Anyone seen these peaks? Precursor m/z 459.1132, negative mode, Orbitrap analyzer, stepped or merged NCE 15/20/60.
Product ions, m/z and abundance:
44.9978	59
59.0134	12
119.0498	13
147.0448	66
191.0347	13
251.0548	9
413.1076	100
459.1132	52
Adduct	[M+HCOO]-
Formula	C18H22O11
Class	Organic oxygen compounds > Organooxygen compounds > Carbohydrates and carbohydrate conjugates
Np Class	Terpenoids > Monoterpenoids
Name	Asperuloside
Smiles	C1(CO)OC(OC2OC=C3C(=O)OC4C=C(COC(C)=O)C2C34)C(O)C(O)C1O
